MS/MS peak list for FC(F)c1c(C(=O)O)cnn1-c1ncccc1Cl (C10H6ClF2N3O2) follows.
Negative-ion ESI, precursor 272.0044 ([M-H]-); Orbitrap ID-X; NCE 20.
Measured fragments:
208.0074:100 188.0013:12 117.0265:10 152.0247:8 228.0138:8 127.9903:3 272.0033:2
